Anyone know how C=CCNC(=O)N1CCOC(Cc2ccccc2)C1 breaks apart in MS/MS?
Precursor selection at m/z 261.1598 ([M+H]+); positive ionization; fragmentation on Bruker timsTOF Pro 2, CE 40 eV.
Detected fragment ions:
91.0549 100 C7H7+
117.0709 19 C9H9+
115.0549 8 C9H7+
74.0605 6 C3H8NO+
178.1235 5 C11H16NO+
